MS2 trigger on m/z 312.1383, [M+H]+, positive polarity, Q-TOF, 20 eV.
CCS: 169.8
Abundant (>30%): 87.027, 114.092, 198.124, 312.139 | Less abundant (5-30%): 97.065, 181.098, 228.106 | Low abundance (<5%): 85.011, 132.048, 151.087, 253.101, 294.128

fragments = 198.124 C9H16N3O2+; 114.092 C6H12NO+; 87.027 C4H7S+
formula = C14H21N3O3S
rdbe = 6
groups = amide; thioether
name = N-[(3-methyl-1,2,4-oxadiazol-5-yl)(oxan-4-yl)methyl]thiolane-2-carboxamide
smiles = Cc1noc(C(NC(=O)C2CCCS2)C2CCOCC2)n1
